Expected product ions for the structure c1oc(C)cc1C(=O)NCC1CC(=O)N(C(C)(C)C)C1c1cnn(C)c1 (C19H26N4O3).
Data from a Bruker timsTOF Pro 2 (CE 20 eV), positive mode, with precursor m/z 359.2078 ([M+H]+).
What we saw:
109.029 3 <C6H5O2+>; 161.071 3 <C9H9N2O+>; 166.098 24 <C8H12N3O+>; 178.098 100 <C9H12N3O+>; 222.160 29 <C12H20N3O+>; 234.161 55 <C13H20N3O+>; 359.208 5 <C19H27N4O3+>
